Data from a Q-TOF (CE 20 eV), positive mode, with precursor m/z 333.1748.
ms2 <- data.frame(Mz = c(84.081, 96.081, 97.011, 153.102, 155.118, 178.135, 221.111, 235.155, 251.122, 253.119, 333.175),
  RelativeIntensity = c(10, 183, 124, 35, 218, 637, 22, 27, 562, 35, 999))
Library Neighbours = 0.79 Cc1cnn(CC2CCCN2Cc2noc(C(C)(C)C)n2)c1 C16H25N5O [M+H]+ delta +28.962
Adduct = [M+H]+
Candidate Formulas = C17H24N4OS (+1.3 ppm), C16H26ClFN2O2 (+2.5 ppm), C13H24N4O6 (-6.2 ppm), C13H26F2O7 (+8.6 ppm); 37 CHNOPSFCl formulas within 10 ppm
Formula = C17H24N4OS
Fragments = 251.122 C13H19N2OS+; 178.135 C10H16N3+; 155.118 C8H15N2O+; 97.011 C5H5S+; 96.081 C6H10N+
Groups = amide; tertiary amine; pyrrolidine; thiophene; pyrazole
Name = N-methyl-2-{2-[(4-methyl-1H-pyrazol-1-yl)methyl]pyrrolidin-1-yl}-N-[(thiophen-2-yl)methyl]acetamide
Smiles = Cc1cnn(CC2CCCN2CC(=O)N(C)Cc2cccs2)c1
